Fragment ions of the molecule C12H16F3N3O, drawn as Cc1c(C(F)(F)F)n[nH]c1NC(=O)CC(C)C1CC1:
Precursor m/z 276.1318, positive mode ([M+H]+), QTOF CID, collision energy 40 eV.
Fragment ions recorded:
over 30%: 146.053 166.059 172.032. 5 to 30%: 69.034 69.070 111.081 192.038. up to 5%: 83.086 93.070 122.036 190.058 234.122.
Collision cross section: 159.5
